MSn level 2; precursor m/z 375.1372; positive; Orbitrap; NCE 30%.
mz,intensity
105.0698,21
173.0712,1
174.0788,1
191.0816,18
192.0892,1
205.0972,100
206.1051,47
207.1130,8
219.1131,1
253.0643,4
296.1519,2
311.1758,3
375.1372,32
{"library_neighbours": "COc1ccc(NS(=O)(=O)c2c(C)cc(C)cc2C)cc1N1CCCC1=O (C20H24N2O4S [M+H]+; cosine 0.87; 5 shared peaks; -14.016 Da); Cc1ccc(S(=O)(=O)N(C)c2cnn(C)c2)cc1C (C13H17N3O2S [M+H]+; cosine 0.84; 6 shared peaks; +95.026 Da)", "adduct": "[M+H]+", "neutral_mass": "374.1300", "candidate_formulas": "C19H22N2O4S (-0.3 ppm), C19H19F5O2 (-1.6 ppm), C10H21F3N8S2 (+4.4 ppm), C18H25F2O2PS (+4.9 ppm); 61 CHNOPSFCl formulas within 5 ppm", "formula": "C19H22N2O4S", "fragments": "206.1051 C11H14N2O2+, 205.0972 C11H13N2O2+, 105.0698 C8H9+", "groups": "lactam; methoxy; aniline nitrogen; sulfonamide; benzene ring", "smiles": "COc1ccc(NS(=O)(=O)CCc2ccccc2)cc1N1CCCC1=O"}
